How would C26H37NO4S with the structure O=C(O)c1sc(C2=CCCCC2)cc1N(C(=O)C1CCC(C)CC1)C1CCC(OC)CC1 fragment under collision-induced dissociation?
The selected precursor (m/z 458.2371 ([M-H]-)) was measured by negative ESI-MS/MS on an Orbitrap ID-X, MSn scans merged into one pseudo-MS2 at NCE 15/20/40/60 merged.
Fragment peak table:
- Tall, over 30%: 414.245 [C25H36NO2S-] 290.157 [C17H24NOS-] 258.131 [C16H20NS-] 204.085 [C12H14NS-]
- Medium, 5 to 30%: 178.069 [C10H12NS-]
- Short, up to 5%: 170.097 163.058 [C10H11S-]
